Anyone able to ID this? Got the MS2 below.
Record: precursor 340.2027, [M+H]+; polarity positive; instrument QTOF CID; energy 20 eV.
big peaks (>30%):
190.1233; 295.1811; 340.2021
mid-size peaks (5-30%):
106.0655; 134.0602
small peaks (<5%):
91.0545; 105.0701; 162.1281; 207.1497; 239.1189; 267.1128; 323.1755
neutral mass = 339.1947
formula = C20H25N3O2
rdbe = 10
smiles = CCC(C)NC(=O)c1ccc(CNC(C(N)=O)c2ccccc2)cc1
name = N-(butan-2-yl)-4-({[carbamoyl(phenyl)methyl]amino}methyl)benzamide
